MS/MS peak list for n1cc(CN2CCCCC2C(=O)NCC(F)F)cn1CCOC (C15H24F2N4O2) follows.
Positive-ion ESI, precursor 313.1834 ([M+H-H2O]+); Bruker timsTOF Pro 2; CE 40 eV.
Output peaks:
abundant | 124.0512 / 206.1296 [C11H16N3O+]
less abundant | 83.0865 [C6H11+]
low abundance | 108.0626 [C4H8F2N+]
